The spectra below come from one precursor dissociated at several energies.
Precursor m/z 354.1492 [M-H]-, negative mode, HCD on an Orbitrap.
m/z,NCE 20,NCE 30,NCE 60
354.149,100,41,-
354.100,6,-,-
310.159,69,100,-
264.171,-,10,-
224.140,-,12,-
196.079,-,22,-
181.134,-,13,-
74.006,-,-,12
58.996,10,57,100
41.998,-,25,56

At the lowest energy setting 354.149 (C16H24N3O4S-) is the base peak; at the highest, 58.996 (C2H3S-) is.
Give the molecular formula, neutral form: C16H25N3O4S. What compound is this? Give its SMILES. O=C(NC1CSC(C(=O)O)C1)C1CCN(C(=O)N2CCCC2)CC1.
